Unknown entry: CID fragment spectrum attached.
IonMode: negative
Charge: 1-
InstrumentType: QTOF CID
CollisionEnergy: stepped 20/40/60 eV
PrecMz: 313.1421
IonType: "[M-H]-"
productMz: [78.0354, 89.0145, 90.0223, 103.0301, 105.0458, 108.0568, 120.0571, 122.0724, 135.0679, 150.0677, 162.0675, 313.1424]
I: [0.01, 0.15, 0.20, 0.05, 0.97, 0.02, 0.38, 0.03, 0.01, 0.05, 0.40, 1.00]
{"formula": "C15H18N6O2", "smiles": "CN(CC1OCCC1c1ncn[nH]1)C(=O)c1ccc(C#N)n1C"}
